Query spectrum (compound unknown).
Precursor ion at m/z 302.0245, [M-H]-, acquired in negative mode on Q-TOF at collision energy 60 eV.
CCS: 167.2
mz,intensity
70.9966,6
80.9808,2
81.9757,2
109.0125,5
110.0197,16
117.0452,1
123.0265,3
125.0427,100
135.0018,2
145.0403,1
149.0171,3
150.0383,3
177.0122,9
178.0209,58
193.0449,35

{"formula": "C11H11F2N3OS2", "smiles": "FC(F)c1nnc(NC(=O)c2cc(C)c(CC)s2)s1"}
